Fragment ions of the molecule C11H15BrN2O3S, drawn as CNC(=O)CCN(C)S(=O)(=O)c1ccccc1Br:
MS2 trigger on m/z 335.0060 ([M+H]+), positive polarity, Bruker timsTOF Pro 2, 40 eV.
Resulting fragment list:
86.061  5
154.949  100
182.955  18
218.911  56
261.953  14
